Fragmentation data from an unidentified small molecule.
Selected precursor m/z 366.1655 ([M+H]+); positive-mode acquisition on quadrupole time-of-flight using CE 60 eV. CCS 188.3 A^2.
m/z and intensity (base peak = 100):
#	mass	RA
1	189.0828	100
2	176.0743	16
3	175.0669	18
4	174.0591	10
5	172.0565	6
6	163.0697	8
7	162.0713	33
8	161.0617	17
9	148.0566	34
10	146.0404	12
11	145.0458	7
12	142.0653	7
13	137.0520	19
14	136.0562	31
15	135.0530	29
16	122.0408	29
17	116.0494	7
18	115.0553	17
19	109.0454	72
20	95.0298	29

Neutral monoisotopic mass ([M+H]+): 366.1655 - 1.0073 = 365.1582 Da
70 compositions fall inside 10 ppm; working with C18H24FN3O2S (+2.5 ppm; RDBE 8).
Formulas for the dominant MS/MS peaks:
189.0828 C11H10FN2+, loss of C7H15NO2S
175.0669 C10H8FN2+, loss of C8H17NO2S
161.0617 C7H13O2S+, loss of C11H12FN3
109.0454 C7H6F+, loss of C11H19N3O2S; fluorobenzyl
95.0298 C6H4F+, loss of C12H21N3O2S
The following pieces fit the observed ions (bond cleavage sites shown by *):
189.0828 *CCc1ccn(-c2ccc(F)cc2)n1
175.0669 *Cc1ccn(-c2ccc(F)cc2)n1
161.0617 *S(=O)(=O)CC1CCCCC1
95.0298 *c1ccc(F)cc1
The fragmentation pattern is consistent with O=S(=O)(CC1CCCCC1)NCCc1ccn(-c2ccc(F)cc2)n1, formula C18H24FN3O2S.
